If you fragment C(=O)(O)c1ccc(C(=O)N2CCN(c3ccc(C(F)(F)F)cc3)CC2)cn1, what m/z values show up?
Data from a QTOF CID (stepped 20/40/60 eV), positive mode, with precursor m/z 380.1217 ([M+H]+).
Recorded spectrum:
380.1219:0.13, 362.1138:0.11, 360.1161:1.00, 336.1313:0.07, 334.1171:0.17, 316.1261:0.11, 296.1197:0.26, 257.0903:0.26, 241.0769:0.13, 213.0587:0.07, 200.0683:0.12, 188.0687:0.12, 172.0375:0.12, 150.0190:0.11, 106.0290:0.09, 78.0342:0.10
Ion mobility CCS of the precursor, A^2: 177.7
